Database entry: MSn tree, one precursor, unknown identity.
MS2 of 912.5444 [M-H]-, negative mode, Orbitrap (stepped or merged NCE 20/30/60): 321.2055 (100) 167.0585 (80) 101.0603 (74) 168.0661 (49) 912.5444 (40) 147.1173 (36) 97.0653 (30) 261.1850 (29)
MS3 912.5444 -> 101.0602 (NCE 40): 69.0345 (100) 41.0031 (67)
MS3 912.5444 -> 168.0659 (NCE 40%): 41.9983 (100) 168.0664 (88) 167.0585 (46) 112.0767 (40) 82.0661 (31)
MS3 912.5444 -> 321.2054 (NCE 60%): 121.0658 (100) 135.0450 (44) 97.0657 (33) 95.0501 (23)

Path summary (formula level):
C51H78NO13- -(C46H69NO11)-> C5H9O2-
C51H78NO13- -(C43H68O10)-> C8H10NO3-
C51H78NO13- -(C32H49NO9)-> C19H29O4-
FORMULA	C51H79NO13
NAME	Seco Rapamycin
SMILES	COC(CC1CCC(C)C(O)(C(=O)C(=O)N2CCCCC2C(=O)O)O1)C(C)=CC=CC=CC(C)CC(C)C(=O)C(OC)C(O)C(C)=CC(C)C(=O)C=CC(C)CC1CCC(O)C(OC)C1
